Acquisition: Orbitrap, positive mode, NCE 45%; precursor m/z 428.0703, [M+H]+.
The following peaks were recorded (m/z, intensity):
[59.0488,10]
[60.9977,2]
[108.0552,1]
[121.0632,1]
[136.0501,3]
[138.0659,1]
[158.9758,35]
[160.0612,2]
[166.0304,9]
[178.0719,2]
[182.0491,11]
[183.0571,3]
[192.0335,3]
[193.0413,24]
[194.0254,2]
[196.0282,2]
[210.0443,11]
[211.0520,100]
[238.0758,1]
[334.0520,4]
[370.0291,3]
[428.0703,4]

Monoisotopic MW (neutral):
427.0637
Can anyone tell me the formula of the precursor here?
C17H20Cl2N5O2S+
What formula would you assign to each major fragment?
334.0520 C14H13ClN5OS+; 210.0443 C7H8N5OS+; 192.0335 C7H6N5S+; 182.0491 C6H8N5S+; 158.9758 C7H5Cl2+; 59.0488 C3H7O+
Determine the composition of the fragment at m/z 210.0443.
C7H8N5OS+
Determine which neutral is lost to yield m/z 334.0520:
C3H7ClO
Empirical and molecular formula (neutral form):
C17H19Cl2N5O2S
Degree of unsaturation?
10
Groups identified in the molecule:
methoxy; thioether; benzene ring; pyrazole; aryl chloride
Inferred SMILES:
COCCn1c(SCc2ccc(Cl)cc2Cl)nnc1-c1cn(C)nc1OC
